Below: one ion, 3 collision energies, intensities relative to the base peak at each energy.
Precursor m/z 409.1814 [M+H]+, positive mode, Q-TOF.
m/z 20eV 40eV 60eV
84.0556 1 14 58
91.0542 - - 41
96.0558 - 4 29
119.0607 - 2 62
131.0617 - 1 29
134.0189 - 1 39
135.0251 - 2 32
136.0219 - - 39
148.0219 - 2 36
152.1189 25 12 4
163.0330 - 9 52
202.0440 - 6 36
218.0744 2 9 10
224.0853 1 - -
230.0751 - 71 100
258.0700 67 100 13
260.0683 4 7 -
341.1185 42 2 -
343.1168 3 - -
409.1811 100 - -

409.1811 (C21H25N6OS+) dominates at low energy and 230.0751 (C12H12N3S+) at high energy.
Formula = C21H24N6OS
Smiles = O=C(CSc1nc(C2CC2)n(-c2ccccc2)n1)Nc1ccnn1C1CCCC1
Name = N-(1-cyclopentyl-1H-pyrazol-5-yl)-2-[(5-cyclopropyl-1-phenyl-1H-1,2,4-triazol-3-yl)sulfanyl]acetamide
